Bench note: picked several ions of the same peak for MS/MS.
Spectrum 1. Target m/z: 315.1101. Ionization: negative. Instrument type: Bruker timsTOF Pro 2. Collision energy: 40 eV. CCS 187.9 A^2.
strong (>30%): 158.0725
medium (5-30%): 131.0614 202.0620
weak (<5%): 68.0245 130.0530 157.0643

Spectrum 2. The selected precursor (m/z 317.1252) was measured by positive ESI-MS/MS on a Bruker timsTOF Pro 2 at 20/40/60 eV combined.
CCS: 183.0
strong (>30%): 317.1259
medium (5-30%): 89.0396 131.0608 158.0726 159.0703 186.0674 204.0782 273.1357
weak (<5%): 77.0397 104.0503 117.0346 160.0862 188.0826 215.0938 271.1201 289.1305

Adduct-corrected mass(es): 316.1174 from 315.1101 as [M-H]-; 316.1179 from 317.1252 as [M+H]+.
formula	C15H16N4O4
fragments	from the [M-H]- precursor, 158.0725 C9H8N3-
smiles	Cc1cc(-n2cncn2)ccc1C(=O)N1CCOCC1C(=O)O
